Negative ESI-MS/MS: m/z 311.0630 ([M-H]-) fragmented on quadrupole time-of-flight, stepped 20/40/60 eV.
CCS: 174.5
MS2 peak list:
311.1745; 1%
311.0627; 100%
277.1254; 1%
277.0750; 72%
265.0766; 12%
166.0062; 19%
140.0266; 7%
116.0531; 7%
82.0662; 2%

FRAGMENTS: 277.0750 C14H14ClN2O2-, 265.0766 C13H14ClN2O2-, 166.0062 C8H5ClNO-, 140.0266 C7H7ClN-, 116.0531 C5H10NS-
FORMULA: C14H17ClN2O2S
SMILES: Cc1ccc(NC(=O)C(=O)N(C)C2CCSC2)c(Cl)c1
NAME: N'-(2-chloro-4-methylphenyl)-N-methyl-N-(thiolan-3-yl)ethanediamide
